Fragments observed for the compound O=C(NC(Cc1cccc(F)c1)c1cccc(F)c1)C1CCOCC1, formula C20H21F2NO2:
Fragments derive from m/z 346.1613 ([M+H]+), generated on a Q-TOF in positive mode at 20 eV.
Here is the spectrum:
85.0656 7 C5H9O+
113.0606 16 C6H9O2+
130.0870 23 C6H12NO2+
197.0768 2
217.0831 100 C14H11F2+
234.1095 3 C14H14F2N+
346.1624 18 C20H22F2NO2+
Collision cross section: 179.7
